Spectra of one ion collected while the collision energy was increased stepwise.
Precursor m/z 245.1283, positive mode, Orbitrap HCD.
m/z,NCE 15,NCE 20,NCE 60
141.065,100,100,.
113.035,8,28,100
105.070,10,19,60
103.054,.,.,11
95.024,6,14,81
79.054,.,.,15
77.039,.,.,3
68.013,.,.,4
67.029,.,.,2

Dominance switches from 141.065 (C6H9N2O2+) to 113.035 (C4H5N2O2+) across the collision energy range.
Adduct: [M+H]+
Fragments: 141.065 C6H9N2O2+, 113.035 C4H5N2O2+, 105.070 C8H9+, 103.054 C8H7+, 95.024 C4H3N2O+, 79.054 C6H7+
Formula: C14H16N2O2
Smiles: CCOC(=O)c1cncn1C(C)c1ccccc1
Name: Etomidate
